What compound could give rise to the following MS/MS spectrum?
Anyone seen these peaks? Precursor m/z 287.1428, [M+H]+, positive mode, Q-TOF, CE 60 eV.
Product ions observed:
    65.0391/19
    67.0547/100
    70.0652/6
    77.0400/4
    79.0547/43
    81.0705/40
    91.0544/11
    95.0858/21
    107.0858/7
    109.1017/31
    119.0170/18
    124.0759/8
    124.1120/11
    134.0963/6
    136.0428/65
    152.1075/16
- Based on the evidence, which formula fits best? C13H22N2O3S
- Inferred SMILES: C(CNC(=O)NC1CCS(=O)(=O)C1)C1=CCCCC1
